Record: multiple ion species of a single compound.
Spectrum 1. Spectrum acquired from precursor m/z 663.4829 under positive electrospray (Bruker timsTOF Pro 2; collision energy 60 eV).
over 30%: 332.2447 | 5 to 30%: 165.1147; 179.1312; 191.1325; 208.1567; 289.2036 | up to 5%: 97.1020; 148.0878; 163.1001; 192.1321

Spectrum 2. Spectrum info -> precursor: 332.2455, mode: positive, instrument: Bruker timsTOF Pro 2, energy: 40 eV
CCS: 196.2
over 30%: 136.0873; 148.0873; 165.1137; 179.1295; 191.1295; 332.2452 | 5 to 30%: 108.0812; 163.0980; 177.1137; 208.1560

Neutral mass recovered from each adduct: 331.2378 from 663.4829 as [2M+H]+, 331.2382 from 332.2455 as [M+H]+.
{"formula": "C18H29N5O", "fragments": "from the [2M+H]+ precursor, 332.2447 C18H30N5O+; 289.2036 C16H25N4O+; 208.1567 C10H18N5+; 165.1147 C8H13N4+; 148.0878 C8H10N3+", "smiles": "Cc1nnc(C2CN(C)CC23CN(C(=O)CC2CC(C)(C)C2)C3)[nH]1"}
